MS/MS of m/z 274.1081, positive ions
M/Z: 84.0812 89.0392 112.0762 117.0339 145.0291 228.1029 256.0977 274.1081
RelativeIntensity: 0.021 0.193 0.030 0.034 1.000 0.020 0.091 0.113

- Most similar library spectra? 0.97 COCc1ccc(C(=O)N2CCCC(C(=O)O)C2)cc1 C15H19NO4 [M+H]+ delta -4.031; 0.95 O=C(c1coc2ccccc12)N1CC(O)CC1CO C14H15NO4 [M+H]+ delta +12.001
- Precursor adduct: [M+H]+
- Exact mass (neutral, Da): 273.1001
- Neutral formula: C15H15NO4
- Which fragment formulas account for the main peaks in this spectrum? 256.0977 C15H14NO3+; 145.0291 C9H5O2+; 117.0339 C8H5O+; 112.0762 C6H10NO+; 89.0392 C7H5+
- Annotated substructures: carboxylic acid, amide, benzene ring, piperidine, furan
- Please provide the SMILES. C1C(C(=O)O)CCCN1C(=O)c1coc2ccccc12
- Which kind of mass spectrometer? Bruker timsTOF Pro 2
- Collision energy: stepped 20/40/60 eV
- Collision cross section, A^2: 157.1
